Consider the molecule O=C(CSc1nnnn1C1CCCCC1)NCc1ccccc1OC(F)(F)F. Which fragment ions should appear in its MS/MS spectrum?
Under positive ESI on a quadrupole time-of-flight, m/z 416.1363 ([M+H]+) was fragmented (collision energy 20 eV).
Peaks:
143.003   7 <C3H3N4OS+>; 175.037   31 <C8H6F3O+>; 192.063   2 <C8H9F3NO+>; 207.009   4; 225.081   26 <C9H13N4OS+>; 236.035   19 <C9H9F3NOS+>; 264.030   62 <C10H9F3NO2S+>; 266.027   4; 291.042   4; 334.059   91 <C11H11F3N5O2S+>; 336.056   7; 416.137   100 <C17H21F3N5O2S+>
CCS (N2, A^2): 194.7
